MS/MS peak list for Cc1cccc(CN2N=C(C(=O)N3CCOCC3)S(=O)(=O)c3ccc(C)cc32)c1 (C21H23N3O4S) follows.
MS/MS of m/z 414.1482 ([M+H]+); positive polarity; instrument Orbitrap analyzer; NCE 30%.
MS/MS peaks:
mz|RA|Ion
414.148|0.07|C21H24N3O4S+
396.138|0.04|C21H22N3O3S+
345.090|0.10|
327.080|0.04|C17H15N2O3S+
274.090|0.21|C15H16NO2S+
265.079|0.04|
256.079|0.05|C15H14NOS+
164.016|0.17|C8H6NOS+
119.049|0.05|
114.055|0.11|C5H8NO2+
105.070|1.00|C8H9+
70.029|0.03|C3H4NO+
